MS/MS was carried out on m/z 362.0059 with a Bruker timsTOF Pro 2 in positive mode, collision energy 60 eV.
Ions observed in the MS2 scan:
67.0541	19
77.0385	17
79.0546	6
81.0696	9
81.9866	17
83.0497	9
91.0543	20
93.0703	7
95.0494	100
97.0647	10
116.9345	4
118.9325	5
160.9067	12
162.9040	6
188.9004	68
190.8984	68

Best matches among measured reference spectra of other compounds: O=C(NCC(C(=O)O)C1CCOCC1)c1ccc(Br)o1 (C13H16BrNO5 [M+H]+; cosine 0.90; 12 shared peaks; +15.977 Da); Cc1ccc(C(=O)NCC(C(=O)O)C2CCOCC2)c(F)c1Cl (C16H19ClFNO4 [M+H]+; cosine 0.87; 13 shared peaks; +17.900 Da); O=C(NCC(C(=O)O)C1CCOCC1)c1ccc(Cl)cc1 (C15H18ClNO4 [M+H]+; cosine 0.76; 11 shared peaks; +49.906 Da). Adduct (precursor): [M+H]+. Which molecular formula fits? C13H16BrNO4S. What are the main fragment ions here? 188.9004 C5H2BrOS+, 160.9067 C4H2BrS+, 97.0647 C6H9O+, 95.0494 C6H7O+, 91.0543 C7H7+, 81.9866 C4H2S+, 77.0385 C6H5+, 67.0541 C5H7+. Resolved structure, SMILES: O=C(NCC(C(=O)O)C1CCOCC1)c1cc(Br)cs1.
